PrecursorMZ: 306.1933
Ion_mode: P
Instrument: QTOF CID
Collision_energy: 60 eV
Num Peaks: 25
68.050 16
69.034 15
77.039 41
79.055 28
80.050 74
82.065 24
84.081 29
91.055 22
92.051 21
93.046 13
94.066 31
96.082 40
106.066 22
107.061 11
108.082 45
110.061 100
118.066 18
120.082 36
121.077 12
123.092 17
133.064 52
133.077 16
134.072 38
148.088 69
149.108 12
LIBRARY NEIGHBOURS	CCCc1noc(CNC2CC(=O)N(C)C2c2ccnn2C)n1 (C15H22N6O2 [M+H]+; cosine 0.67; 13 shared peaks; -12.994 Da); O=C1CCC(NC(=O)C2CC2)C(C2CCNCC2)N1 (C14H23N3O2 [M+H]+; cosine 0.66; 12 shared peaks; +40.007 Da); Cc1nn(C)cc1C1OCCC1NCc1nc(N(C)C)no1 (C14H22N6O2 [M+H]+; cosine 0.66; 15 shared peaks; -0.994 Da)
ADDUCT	[M+H]+
FORMULA	C15H23N5O2
FRAGMENTS	148.088 C8H10N3+, 110.061 C6H8NO+, 96.082 C6H10N+, 80.050 C5H6N+, 77.039 C6H5+
DIAGNOSTIC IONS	84.081 = tetrahydropyridinium (piperidine type)
GROUPS	methoxy; tertiary amine; piperidine
SMILES	COCc1n[nH]c(C2CCCCN2Cc2nc(C)c(C)o2)n1
